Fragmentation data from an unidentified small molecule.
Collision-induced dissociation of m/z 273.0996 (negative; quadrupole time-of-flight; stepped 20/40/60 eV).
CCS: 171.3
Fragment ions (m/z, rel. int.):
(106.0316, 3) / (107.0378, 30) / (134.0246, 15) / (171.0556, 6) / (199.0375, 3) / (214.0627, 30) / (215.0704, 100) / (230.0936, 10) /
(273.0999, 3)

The [M-H]- assignment implies a neutral mass of 273.0996 + 1.0073 = 274.1069 Da.
10 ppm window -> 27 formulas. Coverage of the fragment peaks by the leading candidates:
C13H14N4O3 +1.0 ppm, 100%
C8H17F3N4OS -2.3 ppm, 97%
C11H19N2O4P -5.0 ppm, 99%
C11H13F3N4O +10.0 ppm, 97%
The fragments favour C13H14N4O3 (+1.0 ppm; RDBE 9).
Working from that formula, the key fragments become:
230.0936 C12H12N3O2-, loss of isocyanic acid (CHNO)
214.0627 C11H8N3O2-, loss of C2H5NO
171.0556 C10H7N2O-, loss of C3H6N2O2
134.0246 C7H4NO2-, loss of C6H9N3O
Suggested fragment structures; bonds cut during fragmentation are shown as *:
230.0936 *COc1ccc(NC(=O)c2cnn(C)c2)cc1
214.0627 *Oc1ccc(NC(=O)c2cnn(C)c2)cc1
134.0246 *Oc1ccc(NC(*)=O)cc1
The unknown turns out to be N-[4-(carbamoylmethoxy)phenyl]-1-methyl-1H-pyrazole-4-carboxamide; its formula is C13H14N4O3 and its SMILES is Cn1cc(C(=O)Nc2ccc(OCC(N)=O)cc2)cn1.
